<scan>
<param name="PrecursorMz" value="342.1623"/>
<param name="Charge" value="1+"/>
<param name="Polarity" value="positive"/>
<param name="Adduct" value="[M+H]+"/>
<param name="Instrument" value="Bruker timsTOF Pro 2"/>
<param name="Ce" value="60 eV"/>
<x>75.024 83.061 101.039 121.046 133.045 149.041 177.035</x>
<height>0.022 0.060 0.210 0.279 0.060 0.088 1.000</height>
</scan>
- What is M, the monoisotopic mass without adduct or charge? 341.1540
- Can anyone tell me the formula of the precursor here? C19H21FN3O2+
- Proposed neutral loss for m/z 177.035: C9H15N3
- Based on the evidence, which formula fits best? C19H20FN3O2
- Does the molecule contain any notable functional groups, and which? amide, benzene ring, piperidine, furan, pyrazole, aryl fluoride
- Assigned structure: Cc1c(C(=O)N2CCCCC2c2ccnn2C)oc2ccc(F)cc12
